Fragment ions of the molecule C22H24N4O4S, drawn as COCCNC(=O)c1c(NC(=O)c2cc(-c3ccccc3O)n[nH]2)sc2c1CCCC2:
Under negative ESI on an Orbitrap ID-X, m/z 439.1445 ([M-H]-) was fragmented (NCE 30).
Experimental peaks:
118.0289 10
159.0550 5
260.1020 100
279.0790 6
338.0946 71
389.1051 3
421.1317 19
439.1420 14
